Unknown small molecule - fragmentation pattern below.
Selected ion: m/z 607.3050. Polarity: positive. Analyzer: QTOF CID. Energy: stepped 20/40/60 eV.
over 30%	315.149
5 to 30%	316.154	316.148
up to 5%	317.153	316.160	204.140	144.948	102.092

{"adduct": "[2M+Na]+", "formula": "C16H21FN2O2", "smiles": "O=C(NCC1(c2cccc(F)c2)CC1)NC1CCCOC1"}
